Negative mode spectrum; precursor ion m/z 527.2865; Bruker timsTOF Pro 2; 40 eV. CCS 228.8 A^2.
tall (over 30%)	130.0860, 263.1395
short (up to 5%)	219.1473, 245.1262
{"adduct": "[2M-H]-", "neutral_mass": "264.1474", "formula": "C14H20N2O3", "fragments": "263.1395 C14H19N2O3-, 130.0860 C6H12NO2-", "smiles": "CCC(C)C(NC(=O)C(C)c1cccnc1)C(=O)O", "name": "(2S,3S)-3-methyl-2-[2-(pyridin-3-yl)propanamido]pentanoic acid"}
